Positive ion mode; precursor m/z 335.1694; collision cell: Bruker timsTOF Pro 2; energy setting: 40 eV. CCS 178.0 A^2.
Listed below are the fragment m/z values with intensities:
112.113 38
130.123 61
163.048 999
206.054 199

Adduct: [M+H]+
Formula: C14H21F3N4O2
Rdbe: 5
Groups: urea, morpholine, imidazole, trifluoromethyl
Name: 2,2,6-trimethyl-N-{[1-(2,2,2-trifluoroethyl)-1H-imidazol-2-yl]methyl}morpholine-4-carboxamide
Smiles: CC1CN(C(=O)NCc2nccn2CC(F)(F)F)CC(C)(C)O1
